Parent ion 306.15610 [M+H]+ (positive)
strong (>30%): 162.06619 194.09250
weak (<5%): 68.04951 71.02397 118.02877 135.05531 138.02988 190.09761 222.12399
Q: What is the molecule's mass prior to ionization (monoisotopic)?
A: 305.1488
Q: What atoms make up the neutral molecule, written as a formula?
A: C14H19N5O3
Q: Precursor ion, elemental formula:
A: C14H20N5O3+
Q: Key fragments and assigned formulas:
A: 222.12399 C11H16N3O2+; 194.09250 C9H12N3O2+; 190.09761 C10H12N3O+; 162.06619 C8H8N3O+; 71.02397 C2H3N2O+
Q: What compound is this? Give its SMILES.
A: CCOc1cc(N2CC(OC)CC2c2nnc(C)o2)ncn1
Q: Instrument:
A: Orbitrap ID-X
Q: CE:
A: NCE 45
